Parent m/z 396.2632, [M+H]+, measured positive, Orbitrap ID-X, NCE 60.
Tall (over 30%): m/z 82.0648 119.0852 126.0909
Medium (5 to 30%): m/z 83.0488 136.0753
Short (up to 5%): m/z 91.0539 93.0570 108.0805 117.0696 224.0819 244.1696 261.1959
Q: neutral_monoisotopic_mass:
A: 395.2573
Q: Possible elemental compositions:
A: C17H38FN5S2 (+1.7 ppm), C24H33N3O2 (-3.4 ppm), C16H34FN5O5 (+3.9 ppm); 16 CHNOPSFCl formulas within 5 ppm
Q: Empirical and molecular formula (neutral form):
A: C24H33N3O2
Q: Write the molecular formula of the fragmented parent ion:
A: C24H34N3O2+
Q: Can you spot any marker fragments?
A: 91.0539 = benzyl/tropylium
Q: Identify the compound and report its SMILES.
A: CCc1ccc(CNC(=O)CC2CCN(C(=O)c3[nH]c(C)c(C)c3C)CC2)cc1
